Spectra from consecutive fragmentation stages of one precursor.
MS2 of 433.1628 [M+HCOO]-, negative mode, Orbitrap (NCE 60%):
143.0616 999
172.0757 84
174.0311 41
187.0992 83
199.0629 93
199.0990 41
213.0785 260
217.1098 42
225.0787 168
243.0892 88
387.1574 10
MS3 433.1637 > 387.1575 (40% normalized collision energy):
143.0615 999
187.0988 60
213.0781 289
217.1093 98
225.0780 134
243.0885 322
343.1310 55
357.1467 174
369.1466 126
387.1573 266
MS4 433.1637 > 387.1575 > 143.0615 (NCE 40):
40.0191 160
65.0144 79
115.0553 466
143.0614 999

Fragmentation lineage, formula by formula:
C22H21N6O4- -(CH2O2)-> C21H19N6O2- -(C12H12N4O2)-> C9H7N2-
{"formula": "C21H20N6O2", "smiles": "O=C(Nc1ccc2nc(N3CCOCC3)[nH]c2c1)c1cn[nH]c1-c1ccccc1"}
